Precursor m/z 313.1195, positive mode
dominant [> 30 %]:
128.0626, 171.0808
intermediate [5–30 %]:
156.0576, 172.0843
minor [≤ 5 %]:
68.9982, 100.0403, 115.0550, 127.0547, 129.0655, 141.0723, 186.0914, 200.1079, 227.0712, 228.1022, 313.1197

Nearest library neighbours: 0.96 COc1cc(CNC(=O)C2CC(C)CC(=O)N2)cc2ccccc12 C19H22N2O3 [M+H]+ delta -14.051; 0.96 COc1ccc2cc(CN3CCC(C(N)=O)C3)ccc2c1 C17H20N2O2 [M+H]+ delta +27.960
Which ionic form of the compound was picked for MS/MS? [M+H]+
Formula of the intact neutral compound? C17H16N2O4
What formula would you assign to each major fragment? 171.0808 C12H11O+, 156.0576 C11H8O+, 128.0626 C10H8+
Loss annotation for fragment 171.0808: C5H6N2O3
Assigned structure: c1cc2cc(CNC(=O)c3cc(=O)n(C)o3)ccc2cc1OC
Known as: N-[(6-methoxynaphthalen-2-yl)methyl]-2-methyl-3-oxo-2,3-dihydro-1,2-oxazole-5-carboxamide
Instrument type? Bruker timsTOF Pro 2
Energy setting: 20/40/60 eV combined
Collision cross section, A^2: 187.8
